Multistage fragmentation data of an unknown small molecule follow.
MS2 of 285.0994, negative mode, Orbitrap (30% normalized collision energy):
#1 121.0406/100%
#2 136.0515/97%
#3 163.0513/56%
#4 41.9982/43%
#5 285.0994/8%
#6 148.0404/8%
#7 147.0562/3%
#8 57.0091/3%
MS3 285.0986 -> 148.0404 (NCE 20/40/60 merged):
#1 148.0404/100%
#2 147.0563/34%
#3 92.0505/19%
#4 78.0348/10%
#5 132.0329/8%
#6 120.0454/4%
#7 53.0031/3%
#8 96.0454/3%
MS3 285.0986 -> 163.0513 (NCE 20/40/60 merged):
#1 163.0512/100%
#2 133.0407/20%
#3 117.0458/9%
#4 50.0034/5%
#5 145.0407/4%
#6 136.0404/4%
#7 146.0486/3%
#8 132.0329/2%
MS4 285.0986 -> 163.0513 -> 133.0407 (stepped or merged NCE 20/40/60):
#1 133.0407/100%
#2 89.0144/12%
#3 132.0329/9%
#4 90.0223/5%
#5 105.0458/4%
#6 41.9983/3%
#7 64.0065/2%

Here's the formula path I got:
C14H13N4O3- -(C6H7N3O)-> C8H6NO2-
C14H13N4O3- -(C6H6N2O)-> C8H7N2O2- -(CH2O)-> C7H5N2O-
1. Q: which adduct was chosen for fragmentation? [M-H]-
2. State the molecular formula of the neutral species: C14H14N4O3
3. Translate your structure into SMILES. O=C(NN=Cc1c(CO)cnc(C)c1O)c1ccncc1
4. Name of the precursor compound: Pyridoxal isonicotinoyl hydrazone
